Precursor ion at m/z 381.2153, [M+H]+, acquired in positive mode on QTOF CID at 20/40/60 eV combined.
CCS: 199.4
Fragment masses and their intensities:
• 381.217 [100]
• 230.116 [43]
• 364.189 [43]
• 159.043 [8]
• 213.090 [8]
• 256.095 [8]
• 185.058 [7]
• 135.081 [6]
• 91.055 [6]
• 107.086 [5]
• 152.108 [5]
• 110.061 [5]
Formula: C21H27F3N2O
Name: 1-{4-[4-(trifluoromethyl)phenyl]piperidine-1-carbonyl}spiro[2.5]octan-6-amine
Smiles: NC1CCC2(CC1)CC2C(=O)N1CCC(c2ccc(C(F)(F)F)cc2)CC1
